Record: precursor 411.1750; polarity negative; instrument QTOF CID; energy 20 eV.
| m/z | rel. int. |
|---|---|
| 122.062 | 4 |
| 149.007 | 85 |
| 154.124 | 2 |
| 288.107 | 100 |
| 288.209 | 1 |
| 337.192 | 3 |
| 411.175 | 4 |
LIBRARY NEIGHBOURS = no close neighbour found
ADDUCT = [M-H]-
CANDIDATE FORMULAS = C23H28N2O3S (+0.5 ppm), C17H30ClF5O3 (+4.6 ppm), C12H25F5N6O4 (-8.4 ppm); 126 CHNOPSFCl formulas within 10 ppm
FORMULA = C23H28N2O3S
SMILES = COc1cccc(NC(=O)c2ccccc2SCC(=O)NCC2CCCCC2)c1
